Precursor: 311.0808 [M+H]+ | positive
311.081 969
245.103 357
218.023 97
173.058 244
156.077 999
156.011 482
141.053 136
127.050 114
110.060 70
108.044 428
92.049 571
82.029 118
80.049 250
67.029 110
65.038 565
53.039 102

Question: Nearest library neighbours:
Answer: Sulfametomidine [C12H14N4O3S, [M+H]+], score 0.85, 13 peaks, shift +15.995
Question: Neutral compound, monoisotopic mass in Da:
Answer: 310.0736
Question: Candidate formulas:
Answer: C12H14N4O4S (-0.2 ppm), C12H20ClO5P (-0.5 ppm), C7H17F2N2O7P (-2.0 ppm), C8H17ClF2N2O6 (-2.6 ppm); 32 CHNOPSFCl formulas within 5 ppm
Question: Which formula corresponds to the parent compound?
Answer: C12H14N4O4S
Question: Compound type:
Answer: Benzenesulfonamides
Question: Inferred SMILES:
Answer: COc1cc(NS(=O)(=O)c2ccc(N)cc2)nc(OC)n1
Question: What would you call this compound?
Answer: sulfadimethoxine
Question: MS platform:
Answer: Orbitrap ID-X, MSn scans merged into one pseudo-MS2
Question: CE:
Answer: NCE 20/30/40/60 merged
